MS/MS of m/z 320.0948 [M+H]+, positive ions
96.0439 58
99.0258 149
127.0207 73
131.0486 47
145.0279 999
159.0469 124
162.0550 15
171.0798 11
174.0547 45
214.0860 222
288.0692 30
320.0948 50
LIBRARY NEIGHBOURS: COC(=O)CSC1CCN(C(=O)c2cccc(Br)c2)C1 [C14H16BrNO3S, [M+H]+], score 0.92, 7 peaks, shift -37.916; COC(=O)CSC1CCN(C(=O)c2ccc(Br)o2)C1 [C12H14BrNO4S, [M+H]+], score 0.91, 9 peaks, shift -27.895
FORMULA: C16H17NO4S
FRAGMENTS: 214.0860 C13H12NO2+; 159.0469 C7H11O2S+; 145.0279 C9H5O2+; 127.0207 C6H7OS+; 99.0258 C5H7S+
RDBE: 9
SMILES: o1c(C(=O)N2CCC(SCC(=O)OC)C2)cc2ccccc12
INSTRUMENT: Orbitrap ID-X
COLLISION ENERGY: 30% (normalized)
